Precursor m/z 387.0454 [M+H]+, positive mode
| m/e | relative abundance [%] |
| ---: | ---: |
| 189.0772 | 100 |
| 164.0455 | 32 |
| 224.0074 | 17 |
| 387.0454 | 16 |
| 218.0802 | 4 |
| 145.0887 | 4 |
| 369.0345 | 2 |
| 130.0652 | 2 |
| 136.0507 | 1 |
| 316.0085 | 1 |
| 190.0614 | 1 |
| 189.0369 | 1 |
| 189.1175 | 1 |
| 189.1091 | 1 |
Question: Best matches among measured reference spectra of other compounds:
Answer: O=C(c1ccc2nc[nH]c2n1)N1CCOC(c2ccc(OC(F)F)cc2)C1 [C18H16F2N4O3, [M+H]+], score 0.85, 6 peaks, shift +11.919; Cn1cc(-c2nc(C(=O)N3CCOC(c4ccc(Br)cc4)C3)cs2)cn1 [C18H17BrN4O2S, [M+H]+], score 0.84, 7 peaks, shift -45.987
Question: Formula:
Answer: C17H15BrN4O2
Question: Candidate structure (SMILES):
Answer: O1CCN(C(=O)c2ccc3[nH]cnc3n2)CC1c1ccc(Br)cc1
Question: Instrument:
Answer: Orbitrap ID-X
Question: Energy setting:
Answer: NCE 20
